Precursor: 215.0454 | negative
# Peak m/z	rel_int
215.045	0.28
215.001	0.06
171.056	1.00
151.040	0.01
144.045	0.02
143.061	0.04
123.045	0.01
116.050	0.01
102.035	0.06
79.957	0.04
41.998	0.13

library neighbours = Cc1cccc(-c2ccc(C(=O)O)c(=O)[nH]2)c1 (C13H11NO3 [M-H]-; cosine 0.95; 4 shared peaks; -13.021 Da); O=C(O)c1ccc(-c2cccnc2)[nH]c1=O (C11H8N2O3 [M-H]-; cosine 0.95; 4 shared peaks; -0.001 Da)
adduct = [M-H]-
formula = C11H8N2O3
precursor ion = C11H7N2O3-
diagnostic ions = 41.998 = cyanate
smiles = O=C(O)c1ccc(-c2ccccn2)[nH]c1=O
instrument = Orbitrap ID-X
collision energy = stepped or merged NCE 20/30/60
